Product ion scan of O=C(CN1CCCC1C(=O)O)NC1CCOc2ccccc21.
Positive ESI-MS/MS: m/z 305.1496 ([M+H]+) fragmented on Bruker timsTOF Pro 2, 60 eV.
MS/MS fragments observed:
  77.040/20
  79.055/21
  82.066/5
  91.055/3
  100.076/8
  103.055/24
  105.070/100
  115.055/4
  127.087/2
  128.071/3
  133.065/20
